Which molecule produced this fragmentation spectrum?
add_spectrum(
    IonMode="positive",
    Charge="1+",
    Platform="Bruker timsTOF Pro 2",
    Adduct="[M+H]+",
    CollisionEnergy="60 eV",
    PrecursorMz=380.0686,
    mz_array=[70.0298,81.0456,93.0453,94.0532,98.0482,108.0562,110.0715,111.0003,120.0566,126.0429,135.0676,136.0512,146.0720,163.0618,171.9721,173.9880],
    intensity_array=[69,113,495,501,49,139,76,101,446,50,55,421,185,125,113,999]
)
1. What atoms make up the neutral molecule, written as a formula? C16H15Cl2N5O2
2. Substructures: lactam, urea, benzene ring, pyrimidine, aryl chloride
3. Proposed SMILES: O=C(NCc1ccncn1)NC1CCN(c2ccc(Cl)cc2Cl)C1=O
4. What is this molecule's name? 3-[1-(2,4-dichlorophenyl)-2-oxopyrrolidin-3-yl]-1-[(pyrimidin-4-yl)methyl]urea
